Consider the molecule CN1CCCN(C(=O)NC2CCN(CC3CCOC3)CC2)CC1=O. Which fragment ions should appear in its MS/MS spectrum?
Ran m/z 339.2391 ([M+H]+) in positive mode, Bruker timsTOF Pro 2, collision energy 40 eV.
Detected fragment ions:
> (98.0971 m/z, 67)
> (101.1082 m/z, 4)
> (125.0716 m/z, 3)
> (127.0876 m/z, 11)
> (129.1029 m/z, 4)
> (139.0873 m/z, 26)
> (168.1389 m/z, 6)
> (211.1448 m/z, 100)
> (238.1552 m/z, 6)
> (339.2394 m/z, 11)
